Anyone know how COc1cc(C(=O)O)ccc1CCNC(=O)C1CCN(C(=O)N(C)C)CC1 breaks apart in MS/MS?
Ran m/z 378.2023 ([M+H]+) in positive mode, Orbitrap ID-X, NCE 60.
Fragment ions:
179.0701:251 161.0594:298 151.0753:67 135.0802:104 133.0645:55 118.0413:34 112.0754:975 110.0598:35 105.0695:214 103.0539:57 94.0648:118 84.0804:999 82.0648:264 79.0539:81 72.0441:195 68.0494:34 67.0540:192 56.0493:204 55.0540:105 44.0495:29
